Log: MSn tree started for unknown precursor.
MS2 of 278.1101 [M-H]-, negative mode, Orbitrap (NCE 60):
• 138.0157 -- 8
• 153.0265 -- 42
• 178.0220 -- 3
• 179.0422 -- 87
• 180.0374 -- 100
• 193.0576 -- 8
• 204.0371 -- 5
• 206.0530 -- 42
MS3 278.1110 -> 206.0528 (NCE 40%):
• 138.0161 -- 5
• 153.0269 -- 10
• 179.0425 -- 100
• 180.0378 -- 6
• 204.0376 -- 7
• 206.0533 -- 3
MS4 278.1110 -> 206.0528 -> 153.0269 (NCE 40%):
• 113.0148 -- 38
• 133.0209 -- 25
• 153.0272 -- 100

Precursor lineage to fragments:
C14H14F2N3O- -(C4H8O)-> C10H6F2N3- -(C3H3N)-> C7H3F2N2-
formula	C14H15F2N3O
smiles	c1(F)cc2nc(NC3CCC(O)CC3)cnc2cc1F
